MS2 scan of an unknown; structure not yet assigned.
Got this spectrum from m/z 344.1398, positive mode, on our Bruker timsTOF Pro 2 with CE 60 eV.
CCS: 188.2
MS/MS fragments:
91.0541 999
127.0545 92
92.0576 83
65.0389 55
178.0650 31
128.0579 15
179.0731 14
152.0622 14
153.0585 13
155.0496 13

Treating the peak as [M+H]+ leaves a neutral of 344.1398 - 1.0073 = 343.1325 Da.
59 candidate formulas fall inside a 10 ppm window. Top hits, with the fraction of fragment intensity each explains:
C21H17N3O2 +1.3 ppm, 100%
C18H18FN3O3 -2.0 ppm, 100%
C11H15F2N9O2 +2.5 ppm, 100%
C14H14FN9O +5.8 ppm, 100%
Candidate C21H17N3O2 preferred (+1.3 ppm, RDBE 15); candidates such as C18H18FN3O3 achieve the same coverage only with more heteroatom kinds.
Peak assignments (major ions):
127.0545 C10H7+, loss of C11H11N3O2
91.0541 C7H7+, loss of C14H11N3O2; benzyl/tropylium
Annotation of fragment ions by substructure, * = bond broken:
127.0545 *c1cccc2ccccc12
91.0541 *Cc1ccccc1
Taken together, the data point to c1cc(-c2nc(CC(=O)NCc3ccccc3)no2)c2ccccc2c1 (C21H17N3O2).
